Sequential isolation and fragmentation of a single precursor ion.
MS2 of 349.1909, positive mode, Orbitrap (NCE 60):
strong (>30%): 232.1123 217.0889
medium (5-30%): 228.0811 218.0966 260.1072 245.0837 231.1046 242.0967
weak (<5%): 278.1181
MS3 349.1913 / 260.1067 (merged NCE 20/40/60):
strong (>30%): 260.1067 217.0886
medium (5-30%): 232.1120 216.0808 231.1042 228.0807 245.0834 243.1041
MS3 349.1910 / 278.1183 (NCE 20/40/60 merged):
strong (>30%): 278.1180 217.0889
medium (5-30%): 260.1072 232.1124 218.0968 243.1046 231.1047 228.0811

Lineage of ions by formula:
C22H25N2O2+, minus C4H11NO gives C18H14NO+
C22H25N2O2+, minus C4H9N gives C18H16NO2+
1. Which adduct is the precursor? [M+H]+
2. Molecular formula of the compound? C22H24N2O2
3. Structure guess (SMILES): Cc1ccc(C(=CCN2CCCC2)c2cccc(C=CC(=O)O)n2)cc1
4. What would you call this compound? Acrivastine
